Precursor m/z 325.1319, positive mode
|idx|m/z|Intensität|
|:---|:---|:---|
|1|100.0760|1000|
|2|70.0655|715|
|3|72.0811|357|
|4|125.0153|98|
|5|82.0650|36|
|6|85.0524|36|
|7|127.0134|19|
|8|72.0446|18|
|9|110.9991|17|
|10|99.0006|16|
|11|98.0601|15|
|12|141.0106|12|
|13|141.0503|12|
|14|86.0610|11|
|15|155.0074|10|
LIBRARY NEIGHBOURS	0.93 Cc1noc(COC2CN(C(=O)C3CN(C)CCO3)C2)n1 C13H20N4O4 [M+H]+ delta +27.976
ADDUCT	[M+H]+
NEUTRAL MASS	324.1241
CANDIDATE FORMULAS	C16H21ClN2O3 (+1.7 ppm), C12H22F2N4S2 (-2.4 ppm), C11H22Cl2N6O (+4.3 ppm), C11H19ClF2N6O (-9.5 ppm); 49 CHNOPSFCl formulas within 10 ppm
FORMULA	C16H21ClN2O3
FRAGMENTS	125.0153 C7H6Cl+; 100.0760 C5H10NO+; 85.0524 C4H7NO+; 82.0650 C5H8N+; 72.0811 C4H10N+; 70.0655 C4H8N+
DIAGNOSTIC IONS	125.0153 = chlorobenzyl, 100.0760 = methylene-morpholinium, 70.0655 = pyrrolinium (proline/pyrrolidine immonium)
SMILES	CN1CCOC(C(=O)N2CCC(Oc3cccc(Cl)c3)C2)C1
INSTRUMENT	Bruker timsTOF Pro 2
COLLISION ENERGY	60 eV
CCS	177.5
